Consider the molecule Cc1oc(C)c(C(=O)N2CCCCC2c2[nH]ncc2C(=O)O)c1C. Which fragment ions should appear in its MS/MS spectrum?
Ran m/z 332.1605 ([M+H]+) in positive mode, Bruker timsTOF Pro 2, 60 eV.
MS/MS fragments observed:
- w below 5%: 67.055 [C5H7+] 79.055 [C6H7+]
- m 5-30%: 81.071 [C6H9+] 95.049 [C6H7O+]
- s above 30% of base peak: 109.065 [C7H9O+] 137.060 [C8H9O2+]
CCS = 173.4
